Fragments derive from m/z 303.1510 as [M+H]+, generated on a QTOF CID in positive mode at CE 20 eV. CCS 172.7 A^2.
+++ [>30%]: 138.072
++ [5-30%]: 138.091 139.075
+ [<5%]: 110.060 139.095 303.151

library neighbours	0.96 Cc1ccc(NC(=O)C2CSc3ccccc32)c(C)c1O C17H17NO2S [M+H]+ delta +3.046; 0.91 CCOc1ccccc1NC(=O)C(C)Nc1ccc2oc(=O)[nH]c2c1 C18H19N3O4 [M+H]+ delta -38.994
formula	C17H19FN2O2
fragments	138.091 C8H12NO+, 138.072 C8H9FN+
name	N-(2-ethoxyphenyl)-2-[(2-fluoro-4-methylphenyl)amino]acetamide
smiles	CCOc1ccccc1NC(=O)CNc1ccc(C)cc1F
